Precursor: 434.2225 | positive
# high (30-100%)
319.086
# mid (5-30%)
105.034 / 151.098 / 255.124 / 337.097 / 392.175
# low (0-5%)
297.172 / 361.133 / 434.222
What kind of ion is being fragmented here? [M+H]+. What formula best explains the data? C21H31N5O3S. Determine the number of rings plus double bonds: 9. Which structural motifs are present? amide, sulfonamide, benzene ring, piperidine. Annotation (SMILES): CCN(CC)C(=O)c1ccc(S(=O)(=O)N2CCCC(c3nncn3C(C)C)C2)cc1. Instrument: Bruker timsTOF Pro 2. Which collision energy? 40 eV. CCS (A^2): 201.2.
